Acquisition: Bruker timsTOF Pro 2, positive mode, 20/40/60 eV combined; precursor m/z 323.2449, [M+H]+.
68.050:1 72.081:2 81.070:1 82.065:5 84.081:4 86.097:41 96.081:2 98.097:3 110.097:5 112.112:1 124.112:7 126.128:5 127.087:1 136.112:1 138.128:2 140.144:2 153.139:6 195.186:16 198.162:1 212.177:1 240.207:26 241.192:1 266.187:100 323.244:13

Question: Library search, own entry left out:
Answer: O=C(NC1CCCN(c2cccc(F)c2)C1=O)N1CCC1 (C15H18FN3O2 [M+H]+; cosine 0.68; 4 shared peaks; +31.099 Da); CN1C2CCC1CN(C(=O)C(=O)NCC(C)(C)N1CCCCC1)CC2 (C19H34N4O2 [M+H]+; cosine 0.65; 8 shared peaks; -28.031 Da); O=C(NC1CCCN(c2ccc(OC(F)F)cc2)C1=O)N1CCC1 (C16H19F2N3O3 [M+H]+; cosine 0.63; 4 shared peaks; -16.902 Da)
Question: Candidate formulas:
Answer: C17H30N4O2 (+2.3 ppm), C16H35ClN2O2 (-3.4 ppm), C12H28F2N8 (-8.9 ppm); 11 CHNOPSFCl formulas within 10 ppm
Question: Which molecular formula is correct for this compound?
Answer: C17H30N4O2
Question: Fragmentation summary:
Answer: 266.187 C14H24N3O2+, 240.207 C13H26N3O+, 195.186 C12H23N2+, 124.112 C8H14N+, 86.097 C5H12N+
Question: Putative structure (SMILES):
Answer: CC(C(=O)NC(=O)NC1CC1)N1CCC2CCC(C1)N2C(C)C
